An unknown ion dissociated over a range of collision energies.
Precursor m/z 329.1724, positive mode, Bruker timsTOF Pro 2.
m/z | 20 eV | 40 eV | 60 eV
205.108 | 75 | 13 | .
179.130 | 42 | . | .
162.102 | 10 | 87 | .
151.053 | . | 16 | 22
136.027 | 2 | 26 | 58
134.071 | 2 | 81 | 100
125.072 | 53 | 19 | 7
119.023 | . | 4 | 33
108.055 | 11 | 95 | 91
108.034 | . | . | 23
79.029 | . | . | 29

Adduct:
[M+H]+
Key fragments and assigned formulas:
162.102 C9H12N3+, 134.071 C7H8N3+, 125.072 C6H9N2O+, 108.055 C5H6N3+, 108.034 C5H4N2O+, 79.029 C4H3N2+
Give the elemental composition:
C16H20N6O2
Structure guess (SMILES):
C1CN(c2ncccn2)CCC1NC(=O)Nc1ccc(OC)nc1
